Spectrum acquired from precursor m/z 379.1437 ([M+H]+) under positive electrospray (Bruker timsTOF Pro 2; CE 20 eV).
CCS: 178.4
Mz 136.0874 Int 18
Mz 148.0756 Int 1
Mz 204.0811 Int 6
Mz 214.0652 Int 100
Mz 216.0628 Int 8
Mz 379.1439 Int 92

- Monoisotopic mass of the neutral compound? 378.1362
- Possible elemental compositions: C17H28ClFN2S2 (-0.6 ppm), C17H22N4O4S (+0.7 ppm), C17H20ClFN6O (-1.8 ppm), C10H22F3N6O4P (-7.4 ppm); 121 CHNOPSFCl formulas within 10 ppm
- What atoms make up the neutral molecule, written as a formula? C17H22N4O4S
- Tentative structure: Cn1ncc2c1CCN(S(C)(=O)=O)C2C(=O)NCCc1cccc(O)c1
